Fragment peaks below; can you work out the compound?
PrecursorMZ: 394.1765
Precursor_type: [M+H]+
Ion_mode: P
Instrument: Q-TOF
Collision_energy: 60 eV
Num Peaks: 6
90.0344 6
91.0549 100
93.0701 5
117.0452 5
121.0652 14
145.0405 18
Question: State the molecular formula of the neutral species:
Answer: C22H23N3O4
Question: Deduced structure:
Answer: COc1ccccc1COC1CCN(C(=O)c2n[nH]c3ccccc3c2=O)CC1
